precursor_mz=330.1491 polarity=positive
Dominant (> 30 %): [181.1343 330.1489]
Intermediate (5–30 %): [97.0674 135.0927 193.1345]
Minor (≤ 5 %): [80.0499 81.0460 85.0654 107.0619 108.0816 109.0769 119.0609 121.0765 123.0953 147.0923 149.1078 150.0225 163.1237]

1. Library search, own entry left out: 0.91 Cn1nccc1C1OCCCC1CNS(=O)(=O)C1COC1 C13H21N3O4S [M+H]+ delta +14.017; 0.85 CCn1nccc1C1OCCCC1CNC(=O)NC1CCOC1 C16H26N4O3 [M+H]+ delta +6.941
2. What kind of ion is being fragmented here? [M+H]+
3. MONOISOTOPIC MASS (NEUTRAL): 329.1409
4. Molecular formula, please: C14H23N3O4S
5. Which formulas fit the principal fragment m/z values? 193.1345 C11H17N2O+; 181.1343 C10H17N2O+; 135.0927 C8H11N2+; 109.0769 C6H9N2+; 81.0460 C4H5N2+
6. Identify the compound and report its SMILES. CCn1nccc1C1OCCCC1CNS(=O)(=O)C1COC1
7. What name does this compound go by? N-{[(2R,3S)-2-(1-ethyl-1H-pyrazol-5-yl)oxan-3-yl]methyl}oxetane-3-sulfonamide
8. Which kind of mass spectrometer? Bruker timsTOF Pro 2
9. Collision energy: stepped 20/40/60 eV
10. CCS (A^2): 170.6
